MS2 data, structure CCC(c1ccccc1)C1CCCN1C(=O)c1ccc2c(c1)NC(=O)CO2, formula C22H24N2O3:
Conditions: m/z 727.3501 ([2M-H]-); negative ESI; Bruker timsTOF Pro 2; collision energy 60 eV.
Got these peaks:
- Strong [above 30% of base peak]: 363.173 [C22H23N2O3-]
- Medium [5-30%]: 243.078 [C13H11N2O3-]
- Weak [below 5%]: 147.035, 254.062
